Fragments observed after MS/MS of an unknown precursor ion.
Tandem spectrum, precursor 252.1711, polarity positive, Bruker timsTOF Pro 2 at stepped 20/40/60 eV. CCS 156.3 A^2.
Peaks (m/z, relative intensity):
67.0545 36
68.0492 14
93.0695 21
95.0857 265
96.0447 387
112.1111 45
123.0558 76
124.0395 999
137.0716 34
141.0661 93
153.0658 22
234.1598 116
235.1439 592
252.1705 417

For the [M+H]+ case the neutral comes to 252.1711 - 1.0073 = 251.1638 Da.
Filtering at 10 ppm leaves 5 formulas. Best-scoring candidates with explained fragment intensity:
C13H21N3O2 +1.8 ppm, 98%
C10H22FN3O3 -2.8 ppm, 27%
C11H26NO3P -4.8 ppm, 23%
C8H22ClN7 +5.2 ppm, 27%
C12H26ClNO2 -5.5 ppm, 0%
With C13H21N3O2, the peak at m/z 234.1598 becomes C13H20N3O+; with C8H22ClN7 it stays unassigned.
C13H21N3O2 explains the most fragment signal, so it is taken as the formula (+1.8 ppm, 5 rings plus double bonds).
MS2 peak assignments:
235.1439 C13H19N2O2+, loss of ammonia (H3N)
234.1598 C13H20N3O+, loss of water (H2O)
141.0661 C6H9N2O2+, loss of C7H13N
124.0395 C6H6NO2+, loss of C7H16N2
123.0558 C6H7N2O+, loss of C7H15NO
96.0447 C5H6NO+, loss of C8H16N2O
95.0857 C7H11+, loss of C6H11N3O2
The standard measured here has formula C13H21N3O2 and structure NCC(NC(=O)CCc1ccon1)C1CCCC1.
